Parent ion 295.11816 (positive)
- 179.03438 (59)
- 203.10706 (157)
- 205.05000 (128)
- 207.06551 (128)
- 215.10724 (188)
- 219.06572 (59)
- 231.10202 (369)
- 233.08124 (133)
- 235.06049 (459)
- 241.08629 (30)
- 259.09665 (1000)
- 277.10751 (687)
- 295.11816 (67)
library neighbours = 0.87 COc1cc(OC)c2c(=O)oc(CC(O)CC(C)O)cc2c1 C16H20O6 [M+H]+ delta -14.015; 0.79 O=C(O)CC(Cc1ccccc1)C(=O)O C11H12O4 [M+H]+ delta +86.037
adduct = [M+H]+
neutral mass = 294.1103
candidate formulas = C8H18N6O4S (-0.5 ppm), C15H18O6 (+1.9 ppm), C12H19FO7 (-2.0 ppm); 17 CHNOPSFCl formulas within 5 ppm
formula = C15H18O6
precursor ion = C15H19O6+
fragments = 277.10751 C15H17O5+, 259.09665 C15H15O4+, 235.06049 C12H11O5+
class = Phenylpropanoids and polyketides > Isocoumarins and derivatives
smiles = COc1cc(O)c2c(=O)oc(CC(O)CC(C)O)cc2c1
name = 3-(2,4-dihydroxypentyl)-8-hydroxy-6-methoxyisochromen-1-one
instrument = Orbitrap ID-X
collision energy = 15% (normalized)
